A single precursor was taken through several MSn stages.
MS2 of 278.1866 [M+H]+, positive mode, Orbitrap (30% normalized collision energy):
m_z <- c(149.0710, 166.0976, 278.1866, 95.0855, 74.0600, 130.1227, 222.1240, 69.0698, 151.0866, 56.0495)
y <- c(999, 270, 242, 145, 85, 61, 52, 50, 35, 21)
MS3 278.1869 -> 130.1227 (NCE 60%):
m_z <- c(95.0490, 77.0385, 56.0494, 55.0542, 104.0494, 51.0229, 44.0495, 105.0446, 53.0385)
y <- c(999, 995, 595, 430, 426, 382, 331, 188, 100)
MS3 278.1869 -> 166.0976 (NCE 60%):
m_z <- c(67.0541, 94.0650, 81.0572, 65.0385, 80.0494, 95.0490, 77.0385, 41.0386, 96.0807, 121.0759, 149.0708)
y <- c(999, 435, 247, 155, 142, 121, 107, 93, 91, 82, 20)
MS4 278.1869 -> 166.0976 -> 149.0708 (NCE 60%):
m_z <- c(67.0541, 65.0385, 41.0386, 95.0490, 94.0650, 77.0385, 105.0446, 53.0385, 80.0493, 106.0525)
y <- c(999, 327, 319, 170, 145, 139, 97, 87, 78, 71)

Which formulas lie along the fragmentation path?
C15H24N3O2+ -(C8H8N2O)-> C7H16NO+
C15H24N3O2+ -(C7H12O)-> C8H12N3O+ -(H3N)-> C8H9N2O+
Formula: C15H23N3O2
Smiles: CC(C)c1ncncc1C(=O)NC1CCOC(C)(C)C1
